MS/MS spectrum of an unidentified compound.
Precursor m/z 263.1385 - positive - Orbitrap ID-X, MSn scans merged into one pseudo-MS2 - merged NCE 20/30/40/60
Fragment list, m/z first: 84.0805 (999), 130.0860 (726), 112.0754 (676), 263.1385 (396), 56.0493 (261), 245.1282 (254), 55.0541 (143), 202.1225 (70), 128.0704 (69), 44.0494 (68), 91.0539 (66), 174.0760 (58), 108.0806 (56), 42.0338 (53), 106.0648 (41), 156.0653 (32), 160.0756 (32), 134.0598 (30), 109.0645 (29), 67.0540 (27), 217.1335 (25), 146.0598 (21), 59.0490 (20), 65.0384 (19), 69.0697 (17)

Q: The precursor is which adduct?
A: [M+H]+
Q: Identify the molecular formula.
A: C14H18N2O3
Q: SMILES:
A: Cc1cccc(NC(=O)N2CCCC(C(=O)O)C2)c1
Q: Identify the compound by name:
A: 1-[(3-methylphenyl)carbamoyl]piperidine-3-carboxylic acid
